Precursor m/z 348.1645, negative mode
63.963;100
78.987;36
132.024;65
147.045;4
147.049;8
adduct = [M-H]-
neutral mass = 349.1712
formula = C19H27NO3S
smiles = CS(=O)(=O)CC1(CC(=O)NCC2(Cc3ccccc3)CCC2)CC1
instrument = Bruker timsTOF Pro 2
collision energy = 60 eV
ccs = 186.5
